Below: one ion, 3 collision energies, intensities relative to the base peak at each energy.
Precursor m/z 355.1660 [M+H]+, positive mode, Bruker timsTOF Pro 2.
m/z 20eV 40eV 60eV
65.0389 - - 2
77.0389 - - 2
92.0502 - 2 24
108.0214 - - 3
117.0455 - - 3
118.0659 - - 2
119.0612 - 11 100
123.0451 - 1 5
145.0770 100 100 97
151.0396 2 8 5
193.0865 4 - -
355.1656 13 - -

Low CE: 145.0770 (C9H9N2+) most intense. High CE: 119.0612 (C7H7N2+) most intense.
{"fragments": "145.0770 C9H9N2+, 119.0612 C7H7N2+", "formula": "C20H22N2O4", "name": "{6-methylimidazo[1,2-a]pyridin-2-yl}methyl 3-methoxy-4-(propan-2-yloxy)benzoate", "smiles": "COc1cc(C(=O)OCc2cn3cc(C)ccc3n2)ccc1OC(C)C"}
